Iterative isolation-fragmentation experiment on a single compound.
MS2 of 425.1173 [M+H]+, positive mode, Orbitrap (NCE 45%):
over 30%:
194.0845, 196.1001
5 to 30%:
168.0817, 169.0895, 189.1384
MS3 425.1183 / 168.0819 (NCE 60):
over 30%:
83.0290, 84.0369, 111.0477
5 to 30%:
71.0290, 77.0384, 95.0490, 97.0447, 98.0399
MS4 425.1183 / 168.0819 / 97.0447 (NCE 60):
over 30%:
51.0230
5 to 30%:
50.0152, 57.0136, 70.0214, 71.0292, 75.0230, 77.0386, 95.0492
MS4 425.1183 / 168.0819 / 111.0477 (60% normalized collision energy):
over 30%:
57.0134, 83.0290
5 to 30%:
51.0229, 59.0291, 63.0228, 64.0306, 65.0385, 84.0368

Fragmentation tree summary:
C19H22FN2O6S+, minus C10H11NO5S gives C9H11FNO+, minus C3H5NO gives C6H6F+
C19H22FN2O6S+, minus C10H11NO5S gives C9H11FNO+, minus C3H5O gives C6H6FN+
1. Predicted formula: C19H21FN2O6S
2. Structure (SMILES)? S(=O)(=O)(Nc1cc(F)cc(N2CCOCC2)c1)c1ccc(OCC)c(C(=O)O)c1
